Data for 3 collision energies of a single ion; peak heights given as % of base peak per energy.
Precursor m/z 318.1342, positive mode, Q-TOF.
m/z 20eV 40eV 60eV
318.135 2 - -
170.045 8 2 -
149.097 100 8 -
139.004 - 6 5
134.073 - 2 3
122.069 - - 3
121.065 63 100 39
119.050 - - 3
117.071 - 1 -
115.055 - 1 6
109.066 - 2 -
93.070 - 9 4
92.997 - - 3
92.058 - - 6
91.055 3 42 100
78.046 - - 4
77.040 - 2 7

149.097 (C10H13O+) rules the low-energy spectrum, and 91.055 (C7H7+) rules the high-energy one.
Note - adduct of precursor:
[M+H]+
What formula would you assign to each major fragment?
149.097 C10H13O+; 121.065 C8H9O+; 91.055 C7H7+
So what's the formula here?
C17H19NO5
Elucidated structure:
COc1ccccc1CC(C)N(C)C(=O)c1cc(C(=O)O)co1
